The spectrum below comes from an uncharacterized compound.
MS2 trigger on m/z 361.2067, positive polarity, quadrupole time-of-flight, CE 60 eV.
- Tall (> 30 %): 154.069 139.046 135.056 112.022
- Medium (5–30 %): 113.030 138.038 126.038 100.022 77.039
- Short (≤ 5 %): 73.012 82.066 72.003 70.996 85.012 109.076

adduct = [M+H]+
formula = C19H28N4OS
groups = amide, pyrazole, thiazole
smiles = CCC(C)(NC(=O)c1cc(C2CC2)n(C(C)(C)C)n1)c1nc(C)cs1
